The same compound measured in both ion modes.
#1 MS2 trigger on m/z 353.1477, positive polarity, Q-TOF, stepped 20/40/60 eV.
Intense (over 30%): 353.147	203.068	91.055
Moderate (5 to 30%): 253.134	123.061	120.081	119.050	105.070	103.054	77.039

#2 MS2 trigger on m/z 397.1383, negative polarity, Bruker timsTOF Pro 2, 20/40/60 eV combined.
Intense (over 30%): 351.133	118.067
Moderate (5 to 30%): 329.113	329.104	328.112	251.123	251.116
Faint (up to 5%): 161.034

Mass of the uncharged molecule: 352.1404 from 353.1477 as [M+H]+, 352.1401 from 397.1383 as [M+HCOO]-.
1. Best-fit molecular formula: C18H19F3N2O2
2. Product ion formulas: from the [M+H]+ precursor, 253.134 C16H17N2O+, 203.068 C10H10F3O+, 119.050 C8H7O+, 103.054 C8H7+, 91.055 C7H7+
3. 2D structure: O=C(NCc1ccccc1)NCc1ccc(COCC(F)(F)F)cc1
